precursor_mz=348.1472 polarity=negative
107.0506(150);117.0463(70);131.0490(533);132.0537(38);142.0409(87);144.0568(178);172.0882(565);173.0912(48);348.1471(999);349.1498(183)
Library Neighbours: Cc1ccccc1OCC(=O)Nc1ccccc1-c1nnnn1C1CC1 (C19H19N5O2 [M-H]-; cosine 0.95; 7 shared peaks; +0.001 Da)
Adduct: [M-H]-
Formula: C19H19N5O2
Precursor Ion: C19H18N5O2-
Fragments: 142.0409 C8H4N3-; 131.0490 C9H7O-; 107.0506 C7H7O-
Smiles: Cc1ccc(OCC(=O)Nc2ccccc2-c2nnnn2C2CC2)cc1
Instrument: Bruker timsTOF Pro 2
Collision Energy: 20/40/60 eV combined
Ccs: 181.6
